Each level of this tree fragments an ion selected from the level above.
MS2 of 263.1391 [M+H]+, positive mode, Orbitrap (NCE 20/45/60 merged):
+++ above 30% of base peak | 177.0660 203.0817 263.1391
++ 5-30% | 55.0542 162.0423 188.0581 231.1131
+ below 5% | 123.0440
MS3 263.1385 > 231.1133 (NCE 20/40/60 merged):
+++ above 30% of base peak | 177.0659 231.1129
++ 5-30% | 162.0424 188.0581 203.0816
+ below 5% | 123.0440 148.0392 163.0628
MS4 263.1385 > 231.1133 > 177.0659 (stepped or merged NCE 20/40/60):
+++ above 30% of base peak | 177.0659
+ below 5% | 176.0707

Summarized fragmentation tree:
C14H19N2O3+ -(CH4O)-> C13H15N2O2+ -(C4H6)-> C9H9N2O2+
Formula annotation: C14H18N2O3
Enter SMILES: COc1ccc2oc(N3CCC(OC)CC3)nc2c1
Compound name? 5-methoxy-2-(4-methoxypiperidin-1-yl)-1,3-benzoxazole
